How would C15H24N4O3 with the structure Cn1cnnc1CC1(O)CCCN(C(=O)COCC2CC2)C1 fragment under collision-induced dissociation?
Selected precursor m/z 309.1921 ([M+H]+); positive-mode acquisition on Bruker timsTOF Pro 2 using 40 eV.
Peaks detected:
**major [30-100%]** 96.081, 98.071, 179.129, 197.140
**moderate [5-30%]** 84.055, 97.064, 100.076, 110.072, 112.076, 150.103, 152.119, 154.086, 158.081, 162.103, 191.129, 237.134, 255.144, 309.193
**minor [0-5%]** 233.177
